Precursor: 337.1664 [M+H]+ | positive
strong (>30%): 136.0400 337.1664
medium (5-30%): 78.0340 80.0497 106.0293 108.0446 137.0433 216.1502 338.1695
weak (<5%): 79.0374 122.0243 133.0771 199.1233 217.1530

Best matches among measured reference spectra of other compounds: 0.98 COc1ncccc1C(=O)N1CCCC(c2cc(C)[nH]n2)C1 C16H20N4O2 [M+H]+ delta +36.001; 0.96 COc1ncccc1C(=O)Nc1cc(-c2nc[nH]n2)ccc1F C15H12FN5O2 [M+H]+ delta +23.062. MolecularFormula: C19H20N4O2. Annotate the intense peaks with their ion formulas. 136.0400 C7H6NO2+, 108.0446 C6H6NO+, 106.0293 C6H4NO+, 80.0497 C5H6N+, 78.0340 C5H4N+. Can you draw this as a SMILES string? COc1ncccc1C(=O)N1CCC(c2nc3ccccc3[nH]2)CC1. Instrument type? Bruker timsTOF Pro 2. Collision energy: stepped 20/40/60 eV. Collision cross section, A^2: 175.7.
